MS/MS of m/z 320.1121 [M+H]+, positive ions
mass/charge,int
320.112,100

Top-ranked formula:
C15H12F3N5
Precursor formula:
C15H13F3N5+
Which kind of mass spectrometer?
Orbitrap ID-X
CE:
NCE 20%
